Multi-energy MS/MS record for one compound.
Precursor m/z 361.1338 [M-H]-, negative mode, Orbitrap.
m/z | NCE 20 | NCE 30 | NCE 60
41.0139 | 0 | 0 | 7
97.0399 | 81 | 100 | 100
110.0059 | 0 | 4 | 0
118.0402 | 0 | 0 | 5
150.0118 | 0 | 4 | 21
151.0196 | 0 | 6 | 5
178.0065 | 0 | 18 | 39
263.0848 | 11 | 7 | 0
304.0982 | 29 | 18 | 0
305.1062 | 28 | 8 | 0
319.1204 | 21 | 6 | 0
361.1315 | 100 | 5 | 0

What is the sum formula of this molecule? C17H22N4O3S. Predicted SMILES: CCc1nnc(-c2cc(NC(=O)C3CCN(C(C)=O)CC3)c(C)s2)o1. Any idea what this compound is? 1-ACETYL-N-[5-(5-ETHYL-1,3,4-OXADIAZOL-2-YL)-2-METHYLTHIOPHEN-3-YL]PIPERIDINE-4-CARBOXAMIDE.
